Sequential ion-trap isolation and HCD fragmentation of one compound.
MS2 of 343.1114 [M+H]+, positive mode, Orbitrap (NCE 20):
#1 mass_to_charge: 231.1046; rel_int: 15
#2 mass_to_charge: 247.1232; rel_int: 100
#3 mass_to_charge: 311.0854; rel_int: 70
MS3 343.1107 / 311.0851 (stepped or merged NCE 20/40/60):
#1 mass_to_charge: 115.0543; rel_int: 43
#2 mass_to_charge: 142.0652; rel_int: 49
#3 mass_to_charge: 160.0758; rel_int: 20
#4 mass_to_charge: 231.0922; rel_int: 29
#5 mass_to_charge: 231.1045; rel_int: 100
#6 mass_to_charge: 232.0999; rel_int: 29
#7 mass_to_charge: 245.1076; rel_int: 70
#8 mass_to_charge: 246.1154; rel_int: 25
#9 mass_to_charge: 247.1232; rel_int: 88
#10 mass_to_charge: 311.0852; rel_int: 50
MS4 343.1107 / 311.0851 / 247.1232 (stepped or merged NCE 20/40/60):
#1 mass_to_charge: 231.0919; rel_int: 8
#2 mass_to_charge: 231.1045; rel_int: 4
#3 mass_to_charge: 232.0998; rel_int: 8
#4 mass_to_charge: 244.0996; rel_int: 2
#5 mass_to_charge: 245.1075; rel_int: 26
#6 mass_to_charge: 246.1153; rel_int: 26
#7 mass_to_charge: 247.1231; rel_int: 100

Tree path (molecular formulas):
C18H19N2O3S+, minus CH4O gives C17H15N2O2S+
Deduce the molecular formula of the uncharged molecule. C18H18N2O3S
2D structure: COCc1ccccc1NS(=O)(=O)c1cccc2cc(C)cnc12
